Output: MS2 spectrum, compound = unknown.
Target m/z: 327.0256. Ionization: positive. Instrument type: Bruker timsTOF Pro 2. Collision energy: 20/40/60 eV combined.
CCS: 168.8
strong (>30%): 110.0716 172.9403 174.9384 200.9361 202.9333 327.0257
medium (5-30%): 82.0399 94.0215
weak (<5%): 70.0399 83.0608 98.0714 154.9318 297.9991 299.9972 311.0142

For [M+H]+ the neutral molecule weighs 327.0256 - 1.0073 = 326.0183.
The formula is C12H12BrFN4O (+1.4 ppm, RDBE 8).
Top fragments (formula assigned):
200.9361 C7H3BrFO+, loss of C5H10N4
172.9403 C6H3BrF+, loss of C6H10N4O
110.0716 C5H8N3+, loss of C7H5BrFNO
98.0714 C4H8N3+, loss of C8H5BrFNO
94.0215 C6H3F+, loss of C6H10BrN4O
82.0399 C3H4N3+, loss of C9H9BrFNO
Fragment-to-structure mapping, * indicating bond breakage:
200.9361 *C(=O)c1cc(F)cc(Br)c1
172.9403 *c1cc(F)cc(Br)c1
110.0716 *Cc1nncn1CC
98.0714 *c1nncn1CC
Identified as 3-bromo-N-[(4-ethyl-4H-1,2,4-triazol-3-yl)methyl]-5-fluorobenzamide (C12H12BrFN4O); SMILES: CCn1cnnc1CNC(=O)c1cc(F)cc(Br)c1
